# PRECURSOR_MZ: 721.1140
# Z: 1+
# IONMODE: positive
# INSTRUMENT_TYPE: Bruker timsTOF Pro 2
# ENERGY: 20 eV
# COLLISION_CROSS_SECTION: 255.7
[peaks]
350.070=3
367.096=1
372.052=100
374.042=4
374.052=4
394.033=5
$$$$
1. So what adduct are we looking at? [2M+Na]+
2. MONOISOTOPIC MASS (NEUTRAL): 349.0620
3. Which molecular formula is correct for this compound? C16H15NO6S
